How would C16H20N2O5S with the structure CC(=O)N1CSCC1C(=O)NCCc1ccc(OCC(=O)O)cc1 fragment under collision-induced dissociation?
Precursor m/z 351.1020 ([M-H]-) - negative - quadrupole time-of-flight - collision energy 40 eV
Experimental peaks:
ms2 <- data.frame(Mz = c(127.051, 136.076, 178.087, 205.098, 217.098, 222.059, 247.109, 251.086),
  intensity = c(75, 86, 586, 1000, 202, 563, 67, 279))
CCS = 186.8
